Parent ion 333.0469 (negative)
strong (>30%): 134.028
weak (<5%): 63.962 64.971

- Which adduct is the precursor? [M-H]-
- Formula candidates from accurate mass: C22H7FN2O (-0.2 ppm), C16H15ClN2O2S (-0.3 ppm), C12H16FN2O4PS (-3.2 ppm), C13H16ClFN2O3S (-3.7 ppm); 110 CHNOPSFCl formulas within 10 ppm
- What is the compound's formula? C13H16ClFN2O3S
- Output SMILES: O=C(NCCc1c(F)cccc1Cl)N1CCS(=O)(=O)CC1
- Which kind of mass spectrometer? Bruker timsTOF Pro 2
- Collision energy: 20 eV
- CCS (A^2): 168.3
